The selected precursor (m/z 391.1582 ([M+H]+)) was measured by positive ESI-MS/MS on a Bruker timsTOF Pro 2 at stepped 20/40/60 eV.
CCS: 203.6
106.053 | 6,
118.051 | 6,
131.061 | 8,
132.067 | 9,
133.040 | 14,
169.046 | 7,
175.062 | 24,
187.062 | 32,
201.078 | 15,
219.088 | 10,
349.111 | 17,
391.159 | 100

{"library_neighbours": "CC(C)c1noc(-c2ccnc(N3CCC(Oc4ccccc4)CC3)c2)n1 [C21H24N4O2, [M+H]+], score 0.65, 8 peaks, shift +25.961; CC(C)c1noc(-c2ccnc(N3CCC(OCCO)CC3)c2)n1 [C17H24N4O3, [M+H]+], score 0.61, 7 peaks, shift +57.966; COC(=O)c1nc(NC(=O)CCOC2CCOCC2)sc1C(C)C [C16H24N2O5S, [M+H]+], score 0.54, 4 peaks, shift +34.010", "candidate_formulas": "C18H28Cl2F4 (+1.3 ppm), C19H20F2N4O3 (+1.5 ppm), C12H28FN4O5PS (+1.8 ppm), C14H24ClFN8S (-2.0 ppm), C15H28F2O7S (-3.7 ppm); 120 CHNOPSFCl formulas within 10 ppm", "formula": "C19H20F2N4O3", "fragments": "349.111 C16H15F2N4O3+, 187.062 C9H7N4O+, 175.062 C8H7N4O+", "smiles": "C(Nc1cc(-c2nc(C(C)C)no2)ccn1)C(O)COc1ccc(F)c(F)c1"}
